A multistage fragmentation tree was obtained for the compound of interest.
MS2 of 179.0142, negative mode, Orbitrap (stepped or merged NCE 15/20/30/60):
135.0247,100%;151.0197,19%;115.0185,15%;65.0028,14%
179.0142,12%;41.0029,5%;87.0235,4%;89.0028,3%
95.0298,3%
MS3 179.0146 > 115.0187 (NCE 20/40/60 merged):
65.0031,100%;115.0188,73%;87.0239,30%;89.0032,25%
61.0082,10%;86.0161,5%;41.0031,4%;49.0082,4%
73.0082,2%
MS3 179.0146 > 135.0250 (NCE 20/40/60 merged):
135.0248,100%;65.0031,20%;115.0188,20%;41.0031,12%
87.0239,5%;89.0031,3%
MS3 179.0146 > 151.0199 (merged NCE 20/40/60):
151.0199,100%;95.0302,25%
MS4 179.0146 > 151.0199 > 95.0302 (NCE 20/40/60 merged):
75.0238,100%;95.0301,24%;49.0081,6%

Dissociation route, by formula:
C9H4FO3- -(CHFO2)-> C8H3O-
C9H4FO3- -(CO2)-> C8H4FO-
C9H4FO3- -(CO)-> C8H4FO2- -(C2O2)-> C6H4F-
1. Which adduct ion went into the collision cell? [M-H]-
2. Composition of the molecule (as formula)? C9H5FO3
3. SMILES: O=C(O)c1coc2ccc(F)cc12
